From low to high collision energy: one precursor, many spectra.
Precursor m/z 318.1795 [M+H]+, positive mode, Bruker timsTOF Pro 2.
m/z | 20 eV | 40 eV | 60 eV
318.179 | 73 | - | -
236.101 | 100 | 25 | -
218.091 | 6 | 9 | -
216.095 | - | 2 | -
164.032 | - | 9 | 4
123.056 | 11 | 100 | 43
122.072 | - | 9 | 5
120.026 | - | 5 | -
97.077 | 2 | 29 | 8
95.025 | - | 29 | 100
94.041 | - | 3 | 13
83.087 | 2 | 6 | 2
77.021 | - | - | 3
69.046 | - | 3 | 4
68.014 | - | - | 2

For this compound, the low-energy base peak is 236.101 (C9H13F3N3O+) and the high-energy base peak is 95.025 (C4H3N2O+).
FRAGMENTS: 236.101 C9H13F3N3O+; 123.056 C6H7N2O+; 97.077 C5H9N2+; 95.025 C4H3N2O+
FORMULA: C15H22F3N3O
SMILES: CCn1cc(C(=O)N(CCC(F)(F)F)C2CCCCC2)cn1
